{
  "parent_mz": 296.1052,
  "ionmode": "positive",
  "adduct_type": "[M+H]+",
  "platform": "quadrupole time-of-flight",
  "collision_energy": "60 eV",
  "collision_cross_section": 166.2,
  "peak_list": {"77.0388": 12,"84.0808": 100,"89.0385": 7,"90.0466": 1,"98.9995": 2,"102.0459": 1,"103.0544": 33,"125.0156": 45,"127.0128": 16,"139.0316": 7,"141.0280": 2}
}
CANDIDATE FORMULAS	C15H18ClNO3 (+1.4 ppm), C11H19FNO5P (-1.9 ppm), C10H19Cl2N5O (+4.3 ppm), C11H16F3N3OS (+4.4 ppm), C16H13N3O3 (+7.6 ppm); 35 CHNOPSFCl formulas within 10 ppm
FORMULA	C15H18ClNO3
PRECURSOR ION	C15H19ClNO3+
SMILES	c1cc(CCC(=O)N2CCCCC2C(=O)O)ccc1Cl
